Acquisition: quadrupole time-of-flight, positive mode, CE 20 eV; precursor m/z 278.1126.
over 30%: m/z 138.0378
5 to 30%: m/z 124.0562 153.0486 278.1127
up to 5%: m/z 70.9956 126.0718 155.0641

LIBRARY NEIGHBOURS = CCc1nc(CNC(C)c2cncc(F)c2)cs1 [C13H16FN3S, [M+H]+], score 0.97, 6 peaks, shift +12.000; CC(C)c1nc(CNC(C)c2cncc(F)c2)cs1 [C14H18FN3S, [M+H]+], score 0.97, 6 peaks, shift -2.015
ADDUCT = [M+H]+
CANDIDATE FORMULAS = C14H16FN3S (+1.5 ppm), C9H11N9O2 (+6.3 ppm), C9H19N5OS2 (+8.0 ppm); 22 CHNOPSFCl formulas within 10 ppm
FORMULA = C14H16FN3S
FRAGMENTS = 153.0486 C7H9N2S+; 138.0378 C7H8NS+; 124.0562 C7H7FN+
SMILES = n1cc(F)cc(C(C)NCc2csc(C3CC3)n2)c1
NAME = [(2-cyclopropyl-1,3-thiazol-4-yl)methyl][(1S)-1-(5-fluoropyridin-3-yl)ethyl]amine
